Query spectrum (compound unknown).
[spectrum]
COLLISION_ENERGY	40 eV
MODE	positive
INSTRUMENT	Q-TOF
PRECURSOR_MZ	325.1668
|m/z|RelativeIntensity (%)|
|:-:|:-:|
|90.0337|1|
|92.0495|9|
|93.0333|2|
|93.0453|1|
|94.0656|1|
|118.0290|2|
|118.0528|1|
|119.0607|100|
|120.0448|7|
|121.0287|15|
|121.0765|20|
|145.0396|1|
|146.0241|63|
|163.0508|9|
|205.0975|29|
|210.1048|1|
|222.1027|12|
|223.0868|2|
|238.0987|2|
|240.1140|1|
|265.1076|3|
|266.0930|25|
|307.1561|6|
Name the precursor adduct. [M+H]+. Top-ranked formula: C18H20N4O2. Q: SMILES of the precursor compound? CCCNC(=O)c1ccc(NC(=O)c2ccnc(C3CC3)n2)cc1.
